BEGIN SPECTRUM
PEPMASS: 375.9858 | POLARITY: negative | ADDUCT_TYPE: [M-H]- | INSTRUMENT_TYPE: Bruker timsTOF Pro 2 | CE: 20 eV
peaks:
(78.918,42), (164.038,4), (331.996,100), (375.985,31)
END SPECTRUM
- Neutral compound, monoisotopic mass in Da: 376.9933
- Peak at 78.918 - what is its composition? Br-
- So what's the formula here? C13H16BrNO5S
- Substructures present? carboxylic acid, sulfonamide, benzene ring, aryl bromide
- Identify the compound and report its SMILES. Cc1c(C(=O)O)cc(Br)cc1S(=O)(=O)NCC1CCCO1
